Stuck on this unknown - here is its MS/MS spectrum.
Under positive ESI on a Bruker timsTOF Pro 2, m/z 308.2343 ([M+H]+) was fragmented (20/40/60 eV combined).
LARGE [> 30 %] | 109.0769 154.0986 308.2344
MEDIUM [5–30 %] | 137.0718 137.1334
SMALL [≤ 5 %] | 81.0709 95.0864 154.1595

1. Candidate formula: C17H29N3O2
2. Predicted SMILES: Cc1[nH]nc(C)c1CC(=O)NC1(CO)CC(C)CC(C)(C)C1
